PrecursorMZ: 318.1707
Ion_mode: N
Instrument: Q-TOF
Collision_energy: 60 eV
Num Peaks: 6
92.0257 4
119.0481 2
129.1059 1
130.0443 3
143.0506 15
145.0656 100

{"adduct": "[M-H]-", "fragments": "145.0656 C10H9O-; 143.0506 C10H7O-; 130.0443 C9H6O-; 92.0257 C6H4O-", "formula": "C18H25NO4", "smiles": "COc1ccc(C2C(C(=O)O)CCC(=O)N2CC(C)(C)C)cc1"}
